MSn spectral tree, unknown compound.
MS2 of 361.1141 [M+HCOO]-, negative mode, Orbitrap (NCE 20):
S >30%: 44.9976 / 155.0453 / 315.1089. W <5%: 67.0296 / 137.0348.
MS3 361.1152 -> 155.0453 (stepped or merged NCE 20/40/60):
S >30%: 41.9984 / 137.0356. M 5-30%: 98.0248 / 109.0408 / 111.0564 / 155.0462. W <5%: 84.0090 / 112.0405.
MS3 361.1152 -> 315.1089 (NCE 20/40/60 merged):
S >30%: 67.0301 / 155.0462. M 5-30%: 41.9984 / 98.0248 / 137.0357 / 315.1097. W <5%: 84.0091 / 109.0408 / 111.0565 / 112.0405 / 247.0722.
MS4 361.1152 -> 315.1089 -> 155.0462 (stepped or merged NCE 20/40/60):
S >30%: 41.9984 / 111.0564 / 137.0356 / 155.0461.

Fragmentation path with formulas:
C16H17N4O6- -(C10H10N2O3)-> C6H7N2O3-
C16H17N4O6- -(CH2O2)-> C15H15N4O4- -(C9H8N2O)-> C6H7N2O3-
Question: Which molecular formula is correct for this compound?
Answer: C15H16N4O4
Question: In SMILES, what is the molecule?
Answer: O=C(CN1C(=O)CCC1=O)NCC(c1ccco1)n1cccn1
